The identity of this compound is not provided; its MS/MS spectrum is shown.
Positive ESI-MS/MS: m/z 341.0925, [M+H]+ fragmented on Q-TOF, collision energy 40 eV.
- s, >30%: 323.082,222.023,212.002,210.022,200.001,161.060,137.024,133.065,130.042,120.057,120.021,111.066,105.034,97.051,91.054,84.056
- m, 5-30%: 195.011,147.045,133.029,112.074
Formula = C13H16N4O5S
Smiles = CCOc1ccc(S(=O)(=O)NCc2cnnn2C)cc1C(=O)O
